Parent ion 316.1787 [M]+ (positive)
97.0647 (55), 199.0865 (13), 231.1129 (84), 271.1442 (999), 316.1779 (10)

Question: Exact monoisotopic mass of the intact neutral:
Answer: 316.1787
Question: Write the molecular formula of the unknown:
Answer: C18H24N2O3
Question: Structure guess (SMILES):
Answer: COCC(Nc1ccc2nc(C3CC3)oc2c1)C1CCOCC1
Question: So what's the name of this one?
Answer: 2-cyclopropyl-N-[2-methoxy-1-(oxan-4-yl)ethyl]-1,3-benzoxazol-6-amine
Question: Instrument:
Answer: Orbitrap ID-X
Question: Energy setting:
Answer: NCE 20%
